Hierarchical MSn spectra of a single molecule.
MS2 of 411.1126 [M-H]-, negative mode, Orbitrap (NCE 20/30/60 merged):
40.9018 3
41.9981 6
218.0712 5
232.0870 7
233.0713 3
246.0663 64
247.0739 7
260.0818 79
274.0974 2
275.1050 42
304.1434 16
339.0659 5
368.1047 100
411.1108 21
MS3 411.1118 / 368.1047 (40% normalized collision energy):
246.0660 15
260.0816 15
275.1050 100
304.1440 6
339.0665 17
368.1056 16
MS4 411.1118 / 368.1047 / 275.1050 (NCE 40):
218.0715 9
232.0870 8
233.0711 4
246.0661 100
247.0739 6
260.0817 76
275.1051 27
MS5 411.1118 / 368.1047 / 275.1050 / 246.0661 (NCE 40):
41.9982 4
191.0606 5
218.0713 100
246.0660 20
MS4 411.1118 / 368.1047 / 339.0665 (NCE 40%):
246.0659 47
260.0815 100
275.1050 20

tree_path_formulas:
C20H19N4O4S-, minus CHNO gives C19H18N3O3S-, minus C2H5 gives C17H13N3O3S-
{"formula": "C20H20N4O4S", "class": "Organoheterocyclic compounds / Benzimidazoles", "smiles": "CCn1c(=O)n(CC)c2cc(NC3=C(C(N)=O)S(=O)(=O)c4ccccc43)ccc21", "name": "3-[(1,3-DIETHYL-2-OXO-2,3-DIHYDRO-1H-1,3-BENZIMIDAZOL-5-YL)AMINO]-1,1-DIOXO-1H-1-BENZOTHIOPHENE-2-CARBOXAMIDE"}
